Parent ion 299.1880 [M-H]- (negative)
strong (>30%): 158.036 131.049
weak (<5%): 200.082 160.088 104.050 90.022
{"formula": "C17H24N4O", "smiles": "C1CNCCC1CCC(=O)Nc1ccc2cnn(CC)c2c1", "instrument": "Bruker timsTOF Pro 2", "collision_energy": "60 eV", "ccs": "182.7"}
